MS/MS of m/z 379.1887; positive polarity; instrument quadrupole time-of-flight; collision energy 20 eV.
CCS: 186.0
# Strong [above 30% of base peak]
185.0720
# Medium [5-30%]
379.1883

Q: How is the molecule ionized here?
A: [M+H]+
Q: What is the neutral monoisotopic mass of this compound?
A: 378.1804
Q: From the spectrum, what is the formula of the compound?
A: C20H22N6O2
Q: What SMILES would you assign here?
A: COc1ccnc(N2CCN(C(=O)c3cn(C)nc3-c3ccccc3)CC2)n1
